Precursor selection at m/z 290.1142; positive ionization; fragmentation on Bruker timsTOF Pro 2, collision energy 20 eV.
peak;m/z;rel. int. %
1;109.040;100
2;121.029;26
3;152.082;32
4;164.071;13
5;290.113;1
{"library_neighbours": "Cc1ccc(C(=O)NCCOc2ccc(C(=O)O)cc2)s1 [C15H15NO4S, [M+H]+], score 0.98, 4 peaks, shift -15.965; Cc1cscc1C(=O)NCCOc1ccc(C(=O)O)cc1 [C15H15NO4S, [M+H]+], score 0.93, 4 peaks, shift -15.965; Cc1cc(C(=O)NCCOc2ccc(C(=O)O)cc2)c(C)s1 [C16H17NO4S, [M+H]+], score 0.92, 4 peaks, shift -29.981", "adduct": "[M+H]+", "formula": "C14H15N3O4", "smiles": "c1cc(OCCNC(=O)c2cnn(C)c2)ccc1C(=O)O"}
